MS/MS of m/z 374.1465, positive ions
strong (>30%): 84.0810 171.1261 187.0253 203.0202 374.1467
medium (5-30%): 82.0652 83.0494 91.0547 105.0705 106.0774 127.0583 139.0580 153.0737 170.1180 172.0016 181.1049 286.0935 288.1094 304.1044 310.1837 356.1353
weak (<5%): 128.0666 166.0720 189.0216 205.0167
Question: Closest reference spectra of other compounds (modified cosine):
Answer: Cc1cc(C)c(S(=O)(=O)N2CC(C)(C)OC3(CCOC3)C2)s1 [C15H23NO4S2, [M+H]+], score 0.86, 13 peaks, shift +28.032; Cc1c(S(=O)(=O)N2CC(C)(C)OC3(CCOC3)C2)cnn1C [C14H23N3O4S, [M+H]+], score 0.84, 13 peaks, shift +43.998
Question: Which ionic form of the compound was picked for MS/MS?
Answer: [M+H]+
Question: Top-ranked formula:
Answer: C17H27NO4S2
Question: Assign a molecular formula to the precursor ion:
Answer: C17H28NO4S2+
Question: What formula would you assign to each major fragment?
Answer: 203.0202 C8H11O2S2+; 171.1261 C9H17NO2+; 84.0810 C5H10N+
Question: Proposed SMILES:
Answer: c1(C(C)(C)C)ccc(S(=O)(=O)N2CC(C)(C)OC3(CCOC3)C2)s1
Question: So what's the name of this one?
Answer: 9-[(5-tert-butylthiophen-2-yl)sulfonyl]-7,7-dimethyl-2,6-dioxa-9-azaspiro[4.5]decane
Question: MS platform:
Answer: Bruker timsTOF Pro 2
Question: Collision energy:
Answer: stepped 20/40/60 eV
Question: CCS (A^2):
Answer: 184.7
